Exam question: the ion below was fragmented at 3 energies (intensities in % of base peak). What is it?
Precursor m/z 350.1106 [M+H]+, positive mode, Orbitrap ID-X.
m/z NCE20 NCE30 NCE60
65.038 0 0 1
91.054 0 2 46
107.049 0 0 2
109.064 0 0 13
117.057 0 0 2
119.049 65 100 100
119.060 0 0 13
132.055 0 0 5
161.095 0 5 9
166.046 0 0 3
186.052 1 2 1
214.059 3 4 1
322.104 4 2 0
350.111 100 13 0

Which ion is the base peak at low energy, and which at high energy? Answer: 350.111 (C17H15F3N3O2+) and 119.049 (C8H7O+), respectively.
1. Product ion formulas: 119.049 C8H7O+; 91.054 C7H7+
2. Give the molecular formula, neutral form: C17H14F3N3O2
3. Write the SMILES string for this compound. FC(F)(F)C1(O)CC(c2ccncc2)=NN1C(=O)c1cccc(C)c1
